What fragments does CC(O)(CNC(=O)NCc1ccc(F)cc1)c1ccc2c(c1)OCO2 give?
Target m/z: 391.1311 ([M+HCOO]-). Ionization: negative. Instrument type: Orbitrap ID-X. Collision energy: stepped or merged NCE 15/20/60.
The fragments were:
strong (>30%): 44.9977 [CHO2-] 345.1244 [C18H18FN2O4-]
medium (5-30%): 41.9982 [CNO-] 194.0812 220.0605 [C11H10NO4-] 391.1303
weak (<5%): 72.0452 [C3H6NO-] 91.0188 [C6H3O-]
